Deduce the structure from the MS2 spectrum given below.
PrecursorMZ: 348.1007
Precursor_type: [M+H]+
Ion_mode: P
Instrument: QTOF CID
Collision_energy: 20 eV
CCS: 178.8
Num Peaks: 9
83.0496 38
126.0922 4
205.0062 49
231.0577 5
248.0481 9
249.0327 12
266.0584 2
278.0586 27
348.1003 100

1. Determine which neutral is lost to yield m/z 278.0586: C4H6O
2. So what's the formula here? C18H18ClNO4
3. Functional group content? amide, benzene ring, morpholine, furan, aryl chloride
4. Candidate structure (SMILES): O=C(c1ccc(-c2ccccc2Cl)o1)N1CCOC2(CCOC2)C1
